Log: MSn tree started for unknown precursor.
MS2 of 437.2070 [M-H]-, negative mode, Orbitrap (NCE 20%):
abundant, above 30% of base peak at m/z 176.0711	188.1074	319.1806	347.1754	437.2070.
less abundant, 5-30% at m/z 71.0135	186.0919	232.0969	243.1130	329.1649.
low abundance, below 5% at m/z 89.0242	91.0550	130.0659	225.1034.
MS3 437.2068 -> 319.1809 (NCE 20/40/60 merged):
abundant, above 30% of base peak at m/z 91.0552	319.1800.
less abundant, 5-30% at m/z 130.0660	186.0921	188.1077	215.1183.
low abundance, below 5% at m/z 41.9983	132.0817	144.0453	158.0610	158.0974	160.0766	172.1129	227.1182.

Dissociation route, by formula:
C25H29N2O5- -(C4H6O4)-> C21H23N2O-
Q: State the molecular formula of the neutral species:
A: C25H30N2O5
Q: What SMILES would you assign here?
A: CCOC(=O)C(CCc1ccccc1)NC(C)C(=O)N1Cc2ccccc2CC1C(=O)O
Q: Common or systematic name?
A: quinapril
